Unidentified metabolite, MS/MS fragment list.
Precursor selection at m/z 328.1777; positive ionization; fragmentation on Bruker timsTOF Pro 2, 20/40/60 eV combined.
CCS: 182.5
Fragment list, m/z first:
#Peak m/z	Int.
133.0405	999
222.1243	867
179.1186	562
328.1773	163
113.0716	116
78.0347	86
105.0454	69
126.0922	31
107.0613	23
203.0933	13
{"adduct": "[M+H]+", "formula": "C17H21N5O2", "smiles": "CCc1nnc(CC2CCC(NC(=O)c3ccc(C#N)n3C)C2)o1"}
